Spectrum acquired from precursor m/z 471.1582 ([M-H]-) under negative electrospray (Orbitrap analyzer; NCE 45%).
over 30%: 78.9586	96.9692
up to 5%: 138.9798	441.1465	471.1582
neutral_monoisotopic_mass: 472.1662. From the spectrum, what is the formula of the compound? C22H30FO8P. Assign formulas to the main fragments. 96.9692 H2O4P-; 78.9586 O3P-. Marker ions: 96.9692 = dihydrogen phosphate; 78.9586 = metaphosphate. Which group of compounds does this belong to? Pregnane steroids. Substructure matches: ketone, alcohol, phosphate, steroid-type tetracycle. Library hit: dexamethasone phosphate. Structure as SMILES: OC1(C(=O)COP(=O)(O)O)C(C)CC2C3CCC4=CC(=O)C=CC4(C)C3(F)C(O)CC21C.
